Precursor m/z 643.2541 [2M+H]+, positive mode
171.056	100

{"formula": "C17H15N5O2", "precursor_ion": "C34H31N10O4+", "smiles": "NC(=O)Nc1ccc(NC(=O)c2ccn(-c3ccccc3)n2)cc1", "instrument": "Bruker timsTOF Pro 2", "collision_energy": "60 eV", "ccs": "263.9"}
